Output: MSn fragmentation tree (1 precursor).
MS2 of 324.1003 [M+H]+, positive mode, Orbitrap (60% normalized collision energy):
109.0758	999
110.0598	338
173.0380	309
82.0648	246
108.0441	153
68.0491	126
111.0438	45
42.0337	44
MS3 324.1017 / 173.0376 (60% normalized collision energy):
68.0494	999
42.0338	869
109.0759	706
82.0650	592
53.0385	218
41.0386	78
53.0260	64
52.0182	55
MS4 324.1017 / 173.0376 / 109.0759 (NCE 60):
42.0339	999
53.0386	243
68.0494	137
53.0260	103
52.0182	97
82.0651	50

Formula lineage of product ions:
C14H18N3O4S+, minus C8H9NO2 gives C6H9N2O2S+, minus O2S gives C6H9N2+
Question: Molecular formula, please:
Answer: C14H17N3O4S
Question: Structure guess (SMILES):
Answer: CC1=NS(=O)(=O)NC(C)=C1CCC(=O)Nc1ccc(O)cc1
